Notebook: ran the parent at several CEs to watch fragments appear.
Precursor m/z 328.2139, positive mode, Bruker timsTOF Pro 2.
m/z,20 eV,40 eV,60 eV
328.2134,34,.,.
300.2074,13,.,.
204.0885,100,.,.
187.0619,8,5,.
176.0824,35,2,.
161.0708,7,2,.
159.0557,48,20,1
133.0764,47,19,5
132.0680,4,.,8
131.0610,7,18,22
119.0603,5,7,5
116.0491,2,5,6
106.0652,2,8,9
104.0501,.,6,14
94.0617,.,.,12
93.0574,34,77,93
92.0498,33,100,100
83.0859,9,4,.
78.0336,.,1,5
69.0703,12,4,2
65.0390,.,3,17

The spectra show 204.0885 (C9H10N5O+) as the strongest signal at low energy, with 92.0498 (C6H6N+) taking its place at high energy.
The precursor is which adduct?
[M+H]+
Annotate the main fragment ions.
204.0885 C9H10N5O+, 176.0824 C9H10N3O+, 104.0501 C7H6N+, 93.0574 C6H7N+, 92.0498 C6H6N+, 69.0703 C5H9+, 65.0390 C5H5+
Top-ranked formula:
C18H25N5O
Report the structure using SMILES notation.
CC(C)CC1(CNC(=O)c2cn(Cc3cccnc3)nn2)CCC1
